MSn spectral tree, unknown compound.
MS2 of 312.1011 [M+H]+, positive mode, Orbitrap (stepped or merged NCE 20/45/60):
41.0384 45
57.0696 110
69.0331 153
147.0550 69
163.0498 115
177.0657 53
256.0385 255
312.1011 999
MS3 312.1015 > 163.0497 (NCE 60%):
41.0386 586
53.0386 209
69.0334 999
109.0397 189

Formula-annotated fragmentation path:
C13H18N3O4S+ -(C5H11NO2S)-> C8H7N2O2+
Q: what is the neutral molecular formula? C13H17N3O4S
What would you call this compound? 5-(5-CYCLOPROPYL-1,3,4-OXADIAZOL-2-YL)-N-(2-METHYLPROPYL)FURAN-2-SULFONAMIDE
Candidate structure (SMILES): CC(C)CNS(=O)(=O)c1ccc(-c2nnc(C3CC3)o2)o1
